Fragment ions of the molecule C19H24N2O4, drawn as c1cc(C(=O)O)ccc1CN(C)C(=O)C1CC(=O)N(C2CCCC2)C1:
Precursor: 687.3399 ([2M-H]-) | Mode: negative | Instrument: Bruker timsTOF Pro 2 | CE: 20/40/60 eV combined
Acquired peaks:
# Strong (30-100%)
343.1664 [C19H23N2O4-]
# Medium (5-30%)
209.1293 [C11H17N2O2-] / 299.1768 [C18H23N2O2-]
# Weak (0-5%)
112.0410 [C5H6NO2-] / 178.0881 [C10H12NO2-]
